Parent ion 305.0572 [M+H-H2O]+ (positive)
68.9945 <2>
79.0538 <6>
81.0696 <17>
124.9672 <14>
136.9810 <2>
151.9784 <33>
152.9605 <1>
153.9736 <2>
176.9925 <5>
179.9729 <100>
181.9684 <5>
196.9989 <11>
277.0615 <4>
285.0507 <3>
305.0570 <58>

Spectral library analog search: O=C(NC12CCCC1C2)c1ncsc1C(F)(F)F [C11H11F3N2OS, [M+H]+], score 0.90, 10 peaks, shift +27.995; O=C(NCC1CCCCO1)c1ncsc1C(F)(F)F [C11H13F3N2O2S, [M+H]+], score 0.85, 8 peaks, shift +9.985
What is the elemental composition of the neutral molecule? C12H13F3N2O3S
Annotate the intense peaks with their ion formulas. 179.9729 C5HF3NOS+, 151.9784 C4HF3NS+, 81.0696 C6H9+
Annotated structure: C(=O)(O)C1CCC(NC(=O)c2ncsc2C(F)(F)F)CC1
Instrument: Bruker timsTOF Pro 2
Collision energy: stepped 20/40/60 eV
Collision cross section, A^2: 157.2
